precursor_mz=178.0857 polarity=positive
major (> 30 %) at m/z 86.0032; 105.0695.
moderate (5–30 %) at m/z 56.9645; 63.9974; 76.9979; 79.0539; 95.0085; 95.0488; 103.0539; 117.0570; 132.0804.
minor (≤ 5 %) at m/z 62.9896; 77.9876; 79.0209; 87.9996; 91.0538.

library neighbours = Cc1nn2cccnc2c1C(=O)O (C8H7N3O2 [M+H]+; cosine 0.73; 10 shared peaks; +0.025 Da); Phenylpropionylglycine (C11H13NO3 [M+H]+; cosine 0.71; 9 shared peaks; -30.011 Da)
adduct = [M+H]+
formula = C10H11NO2
precursor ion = C10H12NO2+
fragments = 132.0804 C9H10N+, 117.0570 C8H7N+, 105.0695 C8H9+, 103.0539 C8H7+, 79.0539 C6H7+
neutral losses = CH2O2 (formic acid (or H2O + CO)) to 132.0804; C2H5NO2 (glycine) to 103.0539
diagnostic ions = 91.0538 = benzyl/tropylium
rdbe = 6
smiles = O=C(O)CN1Cc2ccccc2C1
instrument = Orbitrap ID-X
collision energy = NCE 60
